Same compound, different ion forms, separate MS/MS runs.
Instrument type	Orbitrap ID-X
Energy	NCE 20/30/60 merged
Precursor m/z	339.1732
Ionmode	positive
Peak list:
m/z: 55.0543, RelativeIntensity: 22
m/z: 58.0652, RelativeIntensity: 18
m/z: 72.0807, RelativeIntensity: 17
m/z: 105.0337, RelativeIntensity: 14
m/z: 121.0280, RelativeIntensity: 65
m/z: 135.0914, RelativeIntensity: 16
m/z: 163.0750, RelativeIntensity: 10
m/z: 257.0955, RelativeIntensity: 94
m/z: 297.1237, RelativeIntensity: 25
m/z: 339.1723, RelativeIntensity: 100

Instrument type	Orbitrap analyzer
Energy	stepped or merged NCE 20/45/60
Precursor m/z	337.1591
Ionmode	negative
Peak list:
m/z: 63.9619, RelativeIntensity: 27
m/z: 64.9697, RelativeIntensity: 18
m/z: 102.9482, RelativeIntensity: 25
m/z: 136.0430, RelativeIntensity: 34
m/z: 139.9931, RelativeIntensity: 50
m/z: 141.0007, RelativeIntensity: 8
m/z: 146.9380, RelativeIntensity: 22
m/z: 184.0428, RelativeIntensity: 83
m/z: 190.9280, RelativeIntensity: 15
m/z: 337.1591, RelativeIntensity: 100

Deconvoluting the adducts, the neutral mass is 338.1659 from 339.1732 as [M+H]+, 338.1664 from 337.1591 as [M-H]-.
{"formula": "C17H26N2O3S", "fragments": "from the [M-H]- precursor, 184.0428 C8H10NO2S-; 139.9931 C6H4O2S-; 136.0430 C4H10NO2S-; 64.9697 HO2S-; 63.9619 O2S-", "smiles": "N(C(=O)c1ccc(S(=O)(=O)N(CC)CC)cc1)C1CCCCC1", "name": "N-cyclohexyl-4-(diethylsulfamoyl)benzamide"}
